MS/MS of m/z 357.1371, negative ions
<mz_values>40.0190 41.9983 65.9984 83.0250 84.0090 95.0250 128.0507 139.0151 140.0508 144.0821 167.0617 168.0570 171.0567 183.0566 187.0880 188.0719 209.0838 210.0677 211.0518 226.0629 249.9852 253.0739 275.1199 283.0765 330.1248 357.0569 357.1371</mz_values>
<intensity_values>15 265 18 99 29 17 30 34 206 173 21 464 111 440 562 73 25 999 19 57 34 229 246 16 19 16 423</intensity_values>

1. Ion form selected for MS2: [M-H]-
2. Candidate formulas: C14H24F2O8 (+1.3 ppm), C14H18N10S (+2.0 ppm), C13H23ClN8S (-3.1 ppm), C21H18N4O2 (+3.9 ppm); 37 CHNOPSFCl formulas within 5 ppm
3. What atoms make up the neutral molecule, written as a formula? C21H18N4O2
4. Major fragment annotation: 210.0677 C12H8N3O-; 168.0570 C10H6N3-; 41.9983 CNO-
5. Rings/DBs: 15
6. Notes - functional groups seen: amide, benzene ring, pyridine
7. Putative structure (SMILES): c1c(-c2nnc(CC(=O)NCCc3ccccc3)o2)ccc2ncccc12
8. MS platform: Orbitrap ID-X
9. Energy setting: NCE 30%
